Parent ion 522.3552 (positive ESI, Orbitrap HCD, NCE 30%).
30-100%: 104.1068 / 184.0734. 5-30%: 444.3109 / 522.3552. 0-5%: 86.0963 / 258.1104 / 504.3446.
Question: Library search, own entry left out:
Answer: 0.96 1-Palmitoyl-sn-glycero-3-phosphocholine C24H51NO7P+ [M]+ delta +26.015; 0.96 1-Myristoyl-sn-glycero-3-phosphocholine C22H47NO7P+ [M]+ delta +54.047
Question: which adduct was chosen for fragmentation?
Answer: [M]+
Question: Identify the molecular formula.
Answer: C26H53NO7P+
Question: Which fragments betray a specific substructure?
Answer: 184.0734 = phosphocholine head group, 104.1068 = choline
Question: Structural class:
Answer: Lipids and lipid-like molecules / Glycerophospholipids
Question: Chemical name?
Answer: 1-Oleoylglycerophosphocholine
Question: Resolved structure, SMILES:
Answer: CCCCCCCCC=CCCCCCCCC(=O)OCC(O)COP(=O)(O)OCC[N+](C)(C)C
